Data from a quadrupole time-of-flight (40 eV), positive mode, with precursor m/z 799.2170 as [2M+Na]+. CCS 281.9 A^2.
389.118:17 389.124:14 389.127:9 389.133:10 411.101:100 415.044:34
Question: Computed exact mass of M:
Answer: 388.1127
Question: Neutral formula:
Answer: C16H24N2O5S2
